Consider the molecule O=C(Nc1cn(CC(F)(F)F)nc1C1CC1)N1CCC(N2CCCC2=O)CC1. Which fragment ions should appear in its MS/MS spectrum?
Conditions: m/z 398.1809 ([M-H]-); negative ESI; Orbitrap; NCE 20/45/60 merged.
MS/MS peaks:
Abundant	398.1806 [C18H23F3N5O2-],163.0123
Less abundant	230.0549 [C9H7F3N3O-],210.0484 [C9H6F2N3O-],148.0515 [C7H6N3O-],143.0060,135.0175,84.0452 [C4H6NO-]
